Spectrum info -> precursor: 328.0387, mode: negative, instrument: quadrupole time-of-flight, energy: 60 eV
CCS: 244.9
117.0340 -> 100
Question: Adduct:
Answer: [M-H]-
Question: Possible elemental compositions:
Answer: C9H14Cl2FN5O3 (+0.6 ppm), C17H12ClNO4 (+1.5 ppm), C10H6F3N7O3 (-7.4 ppm), C10H17ClFN3O2S2 (+7.6 ppm), C8H15ClF3NO7 (-8.9 ppm); 88 CHNOPSFCl formulas within 10 ppm
Question: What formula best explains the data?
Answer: C17H12ClNO4
Question: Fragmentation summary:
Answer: 117.0340 C8H5O-
Question: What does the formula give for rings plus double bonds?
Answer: 12
Question: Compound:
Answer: 3-{[(2-chlorophenyl)formamido]methyl}-1-benzofuran-2-carboxylic acid
Question: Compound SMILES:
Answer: O=C(NCc1c(C(=O)O)oc2ccccc12)c1ccccc1Cl
